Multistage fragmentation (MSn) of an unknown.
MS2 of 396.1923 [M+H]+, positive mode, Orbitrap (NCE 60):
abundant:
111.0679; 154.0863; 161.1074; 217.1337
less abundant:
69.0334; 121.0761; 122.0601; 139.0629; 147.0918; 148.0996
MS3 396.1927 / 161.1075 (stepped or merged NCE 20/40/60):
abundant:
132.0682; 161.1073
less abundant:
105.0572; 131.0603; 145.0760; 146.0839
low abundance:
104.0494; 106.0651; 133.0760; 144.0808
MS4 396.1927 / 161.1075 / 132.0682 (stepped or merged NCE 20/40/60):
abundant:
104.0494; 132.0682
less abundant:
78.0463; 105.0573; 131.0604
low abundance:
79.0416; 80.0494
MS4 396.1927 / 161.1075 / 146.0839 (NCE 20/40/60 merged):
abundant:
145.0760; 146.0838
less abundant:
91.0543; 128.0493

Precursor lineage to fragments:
C22H26N3O4+, minus C12H13NO4 gives C10H13N2+, minus C2H5 gives C8H8N2+
C22H26N3O4+, minus C12H13NO4 gives C10H13N2+, minus CH3 gives C9H10N2+
Chemical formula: C22H25N3O4. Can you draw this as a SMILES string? COc1cc(NC(=O)Nc2ccc3c(c2)CCCN3C(=O)C2CC2)cc(OC)c1.
